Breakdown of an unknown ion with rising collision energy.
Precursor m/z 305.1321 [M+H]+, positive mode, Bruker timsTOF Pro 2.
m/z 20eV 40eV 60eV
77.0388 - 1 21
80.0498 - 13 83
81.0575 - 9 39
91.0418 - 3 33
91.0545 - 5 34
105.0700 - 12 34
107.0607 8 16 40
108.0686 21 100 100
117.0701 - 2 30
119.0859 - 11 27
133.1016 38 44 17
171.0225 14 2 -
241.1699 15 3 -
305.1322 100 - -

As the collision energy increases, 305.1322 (C16H21N2O2S+) gives way to 108.0686 (C6H8N2+) as the dominant ion.
Neutral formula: C16H20N2O2S. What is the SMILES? Cc1cccnc1NS(=O)(=O)c1c(C)c(C)cc(C)c1C.
